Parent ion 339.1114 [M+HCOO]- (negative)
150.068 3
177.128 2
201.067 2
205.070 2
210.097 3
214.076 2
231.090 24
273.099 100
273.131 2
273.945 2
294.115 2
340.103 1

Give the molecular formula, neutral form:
C13H15FN4O3
Fragmentation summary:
273.099 C13H13N4O3-
Please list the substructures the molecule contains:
amide; pyrrolidine; furan
Best-matching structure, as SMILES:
N1(c2nnc(C)o2)CC(F)CC1CNC(=O)c1ccoc1
Which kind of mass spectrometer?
Bruker timsTOF Pro 2
Which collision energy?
20 eV
CCS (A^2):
175.9
